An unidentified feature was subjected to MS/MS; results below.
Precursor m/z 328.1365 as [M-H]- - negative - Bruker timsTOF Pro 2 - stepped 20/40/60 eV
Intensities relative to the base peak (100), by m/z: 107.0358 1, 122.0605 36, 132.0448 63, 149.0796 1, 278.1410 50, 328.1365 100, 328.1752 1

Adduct [M-H]- -> M = 328.1365 + 1.0073 = 329.1438 Da
Filtering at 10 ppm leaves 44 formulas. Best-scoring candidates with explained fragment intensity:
C16H21F2NO4 -0.3 ppm, 100%
C14H23F4NOS +0.4 ppm, 100%
C16H24FNO3S -7.0 ppm, 100%
C14H18F3N5O -7.8 ppm, 100%
Coverage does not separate C16H21F2NO4 from C14H18F3N5O; the formula is C16H21F2NO4 (-0.3 ppm, RDBE 6).
Explaining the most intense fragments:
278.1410 C15H20NO4-, loss of CF2
132.0448 C8H6NO-, loss of C8H14F2O3
122.0605 C7H8NO-, loss of C9H12F2O3
Substructures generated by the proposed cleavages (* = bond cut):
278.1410 *Oc1cccc(C)c1NC(=O)C(C)OCC1CCCO1
132.0448 *C(=O)Nc1c(*)cccc1C
122.0605 *Nc1c(C)cccc1O*
Formula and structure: C16H21F2NO4; Cc1cccc(OC(F)F)c1NC(=O)C(C)OCC1CCCO1
